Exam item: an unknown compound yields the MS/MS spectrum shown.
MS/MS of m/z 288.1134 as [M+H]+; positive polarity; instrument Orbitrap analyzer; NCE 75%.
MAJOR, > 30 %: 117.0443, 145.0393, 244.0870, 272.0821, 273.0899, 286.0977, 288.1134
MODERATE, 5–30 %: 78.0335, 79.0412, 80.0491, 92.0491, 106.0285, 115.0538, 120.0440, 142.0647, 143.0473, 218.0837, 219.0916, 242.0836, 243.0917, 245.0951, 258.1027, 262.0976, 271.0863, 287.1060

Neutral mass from [M+H]+: 288.1134 - 1.0073 = 287.1061 Da.
With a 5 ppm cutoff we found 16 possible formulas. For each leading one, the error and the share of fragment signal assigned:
C7H18FN5O4S -0.8 ppm, 81%
C18H13N3O +0.9 ppm, 100%
C8H11F2N9O +2.3 ppm, 100%
C15H14FN3O2 -3.1 ppm, 95%
C10H17N5O3S +3.2 ppm, 93%
Equal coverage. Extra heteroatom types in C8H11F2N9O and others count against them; C18H13N3O stands (+0.9 ppm, RDBE 14).
Key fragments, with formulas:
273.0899 C17H11N3O+, loss of CH3
272.0821 C17H10N3O+, loss of CH4
262.0976 C16H12N3O+, loss of acetylene (C2H2)
244.0870 C16H10N3+, loss of C2H4O
145.0393 C8H5N2O+, loss of C10H9N
117.0443 C7H5N2+, loss of C11H9NO
115.0538 C9H7+, loss of C9H7N3O
Cleavage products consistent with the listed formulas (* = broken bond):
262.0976 *c1c(-c2cc3ccncc3c(=O)n2*)[nH]c2ccccc12
145.0393 *c1cc2ccncc2c(=O)n1*
Natural-product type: Alkaloids > Tryptophan alkaloids > Carboline alkaloids
Reported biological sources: Sarcocephalus latifolius, Sarcocephalus pobeguinii, Nauclea parva, Nauclea orientalis
Identified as Parvine (C18H13N3O); SMILES: O=c1c2cnccc2cc2n1CCc1c-2[nH]c2ccccc12
